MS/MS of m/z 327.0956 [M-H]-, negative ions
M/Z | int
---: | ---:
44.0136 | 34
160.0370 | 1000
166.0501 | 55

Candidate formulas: C9H17FN4O8 (-0.5 ppm), C14H26Cl2O2S (-0.5 ppm), C18H14F2N2O2 (+1.7 ppm), C15H15F3N2O3 (-1.8 ppm); 37 CHNOPSFCl formulas within 5 ppm. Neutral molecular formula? C15H15F3N2O3. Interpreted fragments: 44.0136 CH2NO-. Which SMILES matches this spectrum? O=C(NCCC(O)c1ccco1)Nc1ccc(C(F)(F)F)cc1. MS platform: Orbitrap ID-X. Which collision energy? 15% (normalized).
